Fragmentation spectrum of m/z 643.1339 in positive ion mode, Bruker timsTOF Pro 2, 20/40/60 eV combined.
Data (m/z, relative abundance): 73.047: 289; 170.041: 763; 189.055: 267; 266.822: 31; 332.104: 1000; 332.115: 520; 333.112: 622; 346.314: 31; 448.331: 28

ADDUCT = [2M+Na]+
NEUTRAL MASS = 310.0734
FORMULA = C15H11ClN6
NAME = 5-chloro-6-({[6-(1H-pyrazol-1-yl)pyridin-3-yl]methyl}amino)pyridine-3-carbonitrile
SMILES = N#Cc1cnc(NCc2ccc(-n3cccn3)nc2)c(Cl)c1
